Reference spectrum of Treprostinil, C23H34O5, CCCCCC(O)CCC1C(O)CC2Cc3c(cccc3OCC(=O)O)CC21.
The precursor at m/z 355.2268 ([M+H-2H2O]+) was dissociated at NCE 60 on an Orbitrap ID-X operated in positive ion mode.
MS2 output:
large [> 30 %] at m/z 55.0540 67.0539 81.0695 95.0852 129.0694 145.0645 156.0567 157.0644.
